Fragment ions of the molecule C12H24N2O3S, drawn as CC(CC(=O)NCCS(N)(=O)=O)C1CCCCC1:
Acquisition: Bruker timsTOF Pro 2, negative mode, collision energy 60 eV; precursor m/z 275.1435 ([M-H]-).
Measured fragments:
mz_array <- c(78.9733, 79.9811, 93.9965, 105.9961, 123.0232)
intensity_array <- c(100, 19, 28, 3, 12)
label <- c("HNO2S-", "H2NO2S-", "CH4NO2S-", "C2H4NO2S-", "C2H7N2O2S-")
Ion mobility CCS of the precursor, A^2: 176.6
